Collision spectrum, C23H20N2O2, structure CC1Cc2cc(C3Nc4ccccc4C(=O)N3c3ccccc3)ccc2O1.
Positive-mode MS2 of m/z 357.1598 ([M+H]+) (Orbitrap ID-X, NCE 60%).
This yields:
strong (>30%): 130.0284 [C8H4NO+] 264.1018 [C17H14NO2+]
medium (5-30%): 95.0487 120.0439 [C7H6NO+] 132.0441 [C8H6NO+] 145.0643 [C10H9O+] 208.0757 [C14H10NO+] 220.0758 [C15H10NO+] 221.0834 [C15H11NO+] 236.0704 [C15H10NO2+] 236.1069 [C16H14NO+] 249.0782 [C16H11NO2+]
